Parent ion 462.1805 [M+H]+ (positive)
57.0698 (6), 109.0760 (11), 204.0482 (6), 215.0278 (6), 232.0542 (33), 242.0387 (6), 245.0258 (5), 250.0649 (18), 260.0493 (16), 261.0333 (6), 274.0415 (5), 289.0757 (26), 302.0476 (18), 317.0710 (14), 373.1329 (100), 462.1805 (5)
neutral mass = 461.1733
candidate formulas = C21H27N5O5S (-0.1 ppm), C15H28N9O4PS (+2.1 ppm), C14H30ClF5N5O2P (-2.9 ppm), C19H32N3O6PS (-3.7 ppm), C19H29F5NO4P (-4.8 ppm); 106 CHNOPSFCl formulas within 5 ppm
formula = C21H27N5O5S
diagnostic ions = 57.0698 = butyl cation
groups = amide; alcohol; thiophene; pyrazole; pyrimidine
name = AR-C155858
smiles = c12c(C(=O)N3CC(O)CO3)c(Cc3c(C)n[nH]c3C)sc1n(CC(C)C)c(=O)n(C)c2=O
instrument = Orbitrap ID-X, MSn scans merged into one pseudo-MS2
collision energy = stepped or merged NCE 15/20/40/60
